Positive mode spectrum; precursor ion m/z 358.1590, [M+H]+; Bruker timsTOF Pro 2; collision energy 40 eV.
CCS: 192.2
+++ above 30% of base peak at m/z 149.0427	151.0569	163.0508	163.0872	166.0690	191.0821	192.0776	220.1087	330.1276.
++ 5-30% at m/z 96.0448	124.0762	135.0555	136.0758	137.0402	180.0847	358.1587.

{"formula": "C19H23N3O2S", "smiles": "CCC1c2ccsc2CCN1C(=O)Cn1cnc(C2CCC2)cc1=O"}
